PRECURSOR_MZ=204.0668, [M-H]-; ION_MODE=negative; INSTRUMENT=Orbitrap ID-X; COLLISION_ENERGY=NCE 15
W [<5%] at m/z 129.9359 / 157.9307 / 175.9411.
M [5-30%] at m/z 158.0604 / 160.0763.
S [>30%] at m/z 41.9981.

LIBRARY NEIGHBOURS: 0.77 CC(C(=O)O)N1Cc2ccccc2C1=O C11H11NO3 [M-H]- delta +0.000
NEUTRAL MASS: 205.0739
FORMULA: C11H11NO3
PRECURSOR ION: C11H10NO3-
DIAGNOSTIC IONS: 41.9981 = cyanate
SMILES: O=C1CC(C(=O)O)(c2ccccc2)CN1
